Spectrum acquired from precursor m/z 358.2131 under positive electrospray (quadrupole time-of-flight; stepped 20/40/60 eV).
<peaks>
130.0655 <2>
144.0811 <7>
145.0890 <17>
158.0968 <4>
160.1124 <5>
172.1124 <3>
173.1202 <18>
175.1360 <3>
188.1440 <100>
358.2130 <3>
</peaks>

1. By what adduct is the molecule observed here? [M+H]+
2. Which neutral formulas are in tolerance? C20H27N3O3 (+1.6 ppm), C14H28N7O2P (+4.5 ppm), C18H24FN7 (-5.3 ppm), C20H30ClF2N (+6.5 ppm), C14H32ClN3O5 (+7.8 ppm); 41 CHNOPSFCl formulas within 10 ppm
3. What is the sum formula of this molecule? C20H27N3O3
4. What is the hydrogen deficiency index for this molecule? 9
5. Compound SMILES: COC1(c2nnc(CN3CCCc4cccc(C(C)C)c43)o2)CCOC1
